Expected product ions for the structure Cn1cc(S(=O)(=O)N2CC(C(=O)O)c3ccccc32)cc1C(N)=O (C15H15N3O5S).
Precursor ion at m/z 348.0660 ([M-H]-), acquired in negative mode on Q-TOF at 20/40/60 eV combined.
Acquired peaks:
m (5–30 %): 116.0511 [C8H6N-], 123.0569 [C6H7N2O-], 144.0129 [C5H6NO2S-], 187.0187, 261.0706 [C13H13N2O2S-], 348.0663 [C15H14N3O5S-] | s (> 30 %): 304.0768 [C14H14N3O3S-]
CCS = 166.5
